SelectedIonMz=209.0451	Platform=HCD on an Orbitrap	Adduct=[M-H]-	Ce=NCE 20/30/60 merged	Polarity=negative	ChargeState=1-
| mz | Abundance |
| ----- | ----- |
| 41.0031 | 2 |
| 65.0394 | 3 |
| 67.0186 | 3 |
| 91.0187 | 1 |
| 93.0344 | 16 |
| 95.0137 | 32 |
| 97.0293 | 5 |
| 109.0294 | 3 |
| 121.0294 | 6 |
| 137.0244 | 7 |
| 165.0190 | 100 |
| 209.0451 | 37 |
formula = C10H10O5
rdbe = 6
class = Benzene and substituted derivatives / Benzoic acids and derivatives
name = 3,4-Dihydro-3-methyl-4,6,8-trihydroxy-1H-2-benzopyran-1-one
smiles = CC1OC(=O)c2c(O)cc(O)cc2C1O
